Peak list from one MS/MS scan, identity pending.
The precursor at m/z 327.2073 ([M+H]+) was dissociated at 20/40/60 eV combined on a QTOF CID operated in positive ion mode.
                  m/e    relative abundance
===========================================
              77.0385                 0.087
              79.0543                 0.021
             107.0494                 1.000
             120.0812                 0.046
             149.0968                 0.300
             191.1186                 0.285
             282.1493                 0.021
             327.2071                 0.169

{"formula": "C20H26N2O2", "name": "N-ethyl-4-methyl-3-{[(4-propoxyphenyl)methyl]amino}benzamide", "smiles": "CCCOc1ccc(CNc2cc(C(=O)NCC)ccc2C)cc1"}
